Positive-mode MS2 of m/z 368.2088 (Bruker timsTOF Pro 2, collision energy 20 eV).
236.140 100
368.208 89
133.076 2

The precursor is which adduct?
[M+H]+
Neutral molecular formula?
C20H25N5O2
Annotate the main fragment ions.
236.140 C12H18N3O2+
Precursor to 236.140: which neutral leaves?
C8H8N2
Proposed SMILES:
Cc1nc2ccccc2n1CCNC(=O)c1nn(C)c2c1CC(C)OC2C
